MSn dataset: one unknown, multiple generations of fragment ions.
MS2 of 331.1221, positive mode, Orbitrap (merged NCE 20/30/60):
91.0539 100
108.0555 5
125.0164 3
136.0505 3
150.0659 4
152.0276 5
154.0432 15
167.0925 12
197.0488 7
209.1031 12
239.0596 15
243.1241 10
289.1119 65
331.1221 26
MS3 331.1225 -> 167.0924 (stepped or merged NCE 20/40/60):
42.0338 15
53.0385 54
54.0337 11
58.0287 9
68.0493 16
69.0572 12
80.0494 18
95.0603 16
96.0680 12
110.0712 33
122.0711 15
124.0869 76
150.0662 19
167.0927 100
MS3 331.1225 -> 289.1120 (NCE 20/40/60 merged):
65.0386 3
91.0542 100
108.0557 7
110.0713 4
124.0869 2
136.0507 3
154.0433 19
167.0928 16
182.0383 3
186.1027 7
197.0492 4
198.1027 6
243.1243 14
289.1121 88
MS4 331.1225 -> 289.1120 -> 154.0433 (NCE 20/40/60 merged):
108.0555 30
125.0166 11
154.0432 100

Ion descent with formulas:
C16H19N4O2S+ -(C9H8OS)-> C7H11N4O+
C16H19N4O2S+ -(C2H2O)-> C14H17N4OS+ -(C8H9NO)-> C6H8N3S+
{"adduct": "[M+H]+", "formula": "C16H18N4O2S", "smiles": "c12c(nn(CC(=O)NCc3ccccc3)c1NC(C)=O)CSC2"}
